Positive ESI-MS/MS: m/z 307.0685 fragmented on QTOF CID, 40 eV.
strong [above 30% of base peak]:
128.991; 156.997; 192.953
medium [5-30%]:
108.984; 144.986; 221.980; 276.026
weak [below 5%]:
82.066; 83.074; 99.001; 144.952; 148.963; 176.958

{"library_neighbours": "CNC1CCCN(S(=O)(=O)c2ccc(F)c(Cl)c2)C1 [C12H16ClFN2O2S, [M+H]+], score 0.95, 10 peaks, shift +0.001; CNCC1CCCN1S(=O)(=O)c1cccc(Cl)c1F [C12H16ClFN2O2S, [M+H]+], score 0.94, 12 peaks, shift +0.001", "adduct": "[M+H]+", "neutral_mass": "306.0605", "formula": "C12H16ClFN2O2S", "precursor_ion": "C12H17ClFN2O2S+", "fragments": "276.026 C11H12ClFNO2S+; 192.953 C6H3ClFO2S+; 128.991 C6H3ClF+", "neutral_losses": "CH5N (methylamine) to 276.026", "name": "1-(3-chloro-2-fluorobenzenesulfonyl)-N-methylpiperidin-4-amine", "smiles": "CNC1CCN(S(=O)(=O)c2cccc(Cl)c2F)CC1"}
